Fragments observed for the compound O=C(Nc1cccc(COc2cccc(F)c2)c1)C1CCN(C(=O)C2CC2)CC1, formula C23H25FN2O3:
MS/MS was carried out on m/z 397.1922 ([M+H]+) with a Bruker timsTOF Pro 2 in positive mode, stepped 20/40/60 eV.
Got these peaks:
major (>30%): m/z 84.081 [C5H10N+], 112.076 [C6H10NO+], 180.102, 397.193 [C23H26FN2O3+]
moderate (5-30%): m/z 152.108 [C9H14NO+], 217.134 [C13H17N2O+], 285.160 [C17H21N2O2+]
